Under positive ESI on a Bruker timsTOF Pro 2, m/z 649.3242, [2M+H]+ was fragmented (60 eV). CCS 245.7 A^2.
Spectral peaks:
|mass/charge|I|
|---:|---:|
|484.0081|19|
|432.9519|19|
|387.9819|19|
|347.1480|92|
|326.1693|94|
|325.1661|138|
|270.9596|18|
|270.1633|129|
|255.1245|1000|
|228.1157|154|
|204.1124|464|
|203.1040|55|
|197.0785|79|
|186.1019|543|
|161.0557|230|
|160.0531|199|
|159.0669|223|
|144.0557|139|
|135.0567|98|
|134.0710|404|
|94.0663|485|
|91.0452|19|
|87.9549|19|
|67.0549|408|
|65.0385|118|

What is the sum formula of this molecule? C18H20N4O2. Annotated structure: C1(C#N)(c2nc(-c3cccc(NC(=O)C(C)C)c3)no2)CCCC1.
